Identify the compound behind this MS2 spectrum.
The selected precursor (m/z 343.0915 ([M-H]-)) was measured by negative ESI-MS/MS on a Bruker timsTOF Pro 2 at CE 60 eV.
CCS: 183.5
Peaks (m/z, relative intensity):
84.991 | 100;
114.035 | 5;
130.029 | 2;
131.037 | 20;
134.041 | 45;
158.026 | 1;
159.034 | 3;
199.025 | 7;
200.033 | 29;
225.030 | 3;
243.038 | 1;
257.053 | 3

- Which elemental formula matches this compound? C15H15F3N2O4
- Name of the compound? (3S,5S)-5-(hydroxymethyl)-1-[6-(trifluoromethoxy)-1H-indole-2-carbonyl]pyrrolidin-3-ol
- Annotation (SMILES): O=C(c1cc2ccc(OC(F)(F)F)cc2[nH]1)N1CC(O)CC1CO
